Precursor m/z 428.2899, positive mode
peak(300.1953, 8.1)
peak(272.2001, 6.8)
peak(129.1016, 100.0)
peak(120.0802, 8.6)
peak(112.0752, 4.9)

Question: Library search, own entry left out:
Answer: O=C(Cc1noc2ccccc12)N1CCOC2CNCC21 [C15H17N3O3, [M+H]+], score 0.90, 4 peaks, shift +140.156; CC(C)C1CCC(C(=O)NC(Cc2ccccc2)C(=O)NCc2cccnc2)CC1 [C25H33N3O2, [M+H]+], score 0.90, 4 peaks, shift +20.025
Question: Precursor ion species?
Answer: [M+H]+
Question: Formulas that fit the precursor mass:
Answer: C25H37N3O3 (-2.0 ppm), C18H43ClN5O2P (-3.9 ppm), C17H38FN5O6 (+4.7 ppm); 24 CHNOPSFCl formulas within 5 ppm
Question: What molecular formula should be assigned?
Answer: C25H37N3O3
Question: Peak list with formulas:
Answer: 300.1953 C19H26NO2+; 129.1016 C6H13N2O+; 120.0802 C8H10N+
Question: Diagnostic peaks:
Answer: 120.0802 = phenylalanine immonium
Question: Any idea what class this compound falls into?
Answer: Carboxylic acids and derivatives
Question: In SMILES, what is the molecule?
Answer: CC(C)C1CCC(C(=O)NC(Cc2ccccc2)C(=O)N2CCC(C(N)=O)CC2)CC1
Question: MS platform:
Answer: Orbitrap ID-X
Question: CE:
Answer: NCE 20
